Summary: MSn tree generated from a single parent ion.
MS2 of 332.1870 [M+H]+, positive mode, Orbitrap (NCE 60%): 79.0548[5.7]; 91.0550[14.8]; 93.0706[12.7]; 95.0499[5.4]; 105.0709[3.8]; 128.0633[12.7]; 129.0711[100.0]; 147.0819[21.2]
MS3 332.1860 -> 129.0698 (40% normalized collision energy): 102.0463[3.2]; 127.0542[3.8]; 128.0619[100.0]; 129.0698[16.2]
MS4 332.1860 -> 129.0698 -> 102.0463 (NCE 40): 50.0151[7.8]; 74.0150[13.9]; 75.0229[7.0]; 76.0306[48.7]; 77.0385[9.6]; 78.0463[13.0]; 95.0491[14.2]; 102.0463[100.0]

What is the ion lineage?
C19H26NO4+ -(C9H17NO4)-> C10H9+ -(C2H3)-> C8H6+
What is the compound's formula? C19H25NO4. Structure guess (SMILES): CC(C)c1ccccc1C(=O)NC1CCOC2(C1)CC(C(=O)O)C2.
